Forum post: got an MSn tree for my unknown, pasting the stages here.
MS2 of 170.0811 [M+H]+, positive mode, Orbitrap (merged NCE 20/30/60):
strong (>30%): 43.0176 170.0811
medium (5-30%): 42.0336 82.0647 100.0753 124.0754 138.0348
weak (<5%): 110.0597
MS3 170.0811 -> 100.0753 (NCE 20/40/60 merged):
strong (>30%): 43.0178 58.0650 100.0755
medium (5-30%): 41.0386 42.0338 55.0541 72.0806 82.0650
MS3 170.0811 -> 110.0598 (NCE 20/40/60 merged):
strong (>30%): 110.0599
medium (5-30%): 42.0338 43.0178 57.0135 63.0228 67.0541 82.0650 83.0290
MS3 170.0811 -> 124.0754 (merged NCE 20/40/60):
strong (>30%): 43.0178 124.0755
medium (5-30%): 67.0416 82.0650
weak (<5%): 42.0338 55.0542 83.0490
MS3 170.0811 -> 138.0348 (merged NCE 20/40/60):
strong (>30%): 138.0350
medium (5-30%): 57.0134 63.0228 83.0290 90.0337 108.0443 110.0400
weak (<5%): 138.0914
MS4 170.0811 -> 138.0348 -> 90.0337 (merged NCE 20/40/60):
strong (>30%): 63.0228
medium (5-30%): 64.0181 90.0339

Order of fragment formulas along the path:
C8H12NO3+ -(C2H4O2)-> C6H8NO+
C8H12NO3+ -(CH2O2)-> C7H10NO+
Question: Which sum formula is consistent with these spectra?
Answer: C8H11NO3
Question: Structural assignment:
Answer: Cc1noc(C)c1C(C)C(=O)O
